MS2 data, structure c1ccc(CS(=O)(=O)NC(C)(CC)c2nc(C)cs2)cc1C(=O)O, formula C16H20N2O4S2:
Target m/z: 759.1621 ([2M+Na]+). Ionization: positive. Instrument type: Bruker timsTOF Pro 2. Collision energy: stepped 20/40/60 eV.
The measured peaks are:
mz,Intensity,Annotation
391.076,1000,C16H20N2NaO4S2+
292.064,51,
238.015,243,C8H9NNaO4S+
CCS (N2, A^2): 249.9
